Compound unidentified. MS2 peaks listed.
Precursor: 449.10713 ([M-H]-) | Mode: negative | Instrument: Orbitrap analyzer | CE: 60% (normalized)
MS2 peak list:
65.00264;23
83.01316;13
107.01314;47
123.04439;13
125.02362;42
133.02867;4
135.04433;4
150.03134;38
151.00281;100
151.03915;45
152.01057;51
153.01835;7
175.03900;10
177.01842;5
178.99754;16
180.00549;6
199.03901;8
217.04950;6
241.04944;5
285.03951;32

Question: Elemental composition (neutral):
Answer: C21H22O11
Question: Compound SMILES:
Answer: CC1OC(OC2C(=O)c3c(O)cc(O)cc3OC2c2ccc(O)c(O)c2)C(O)C(O)C1O
Question: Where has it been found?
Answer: Smilax glabra, Vitis vinifera, Hypericum perforatum, among others
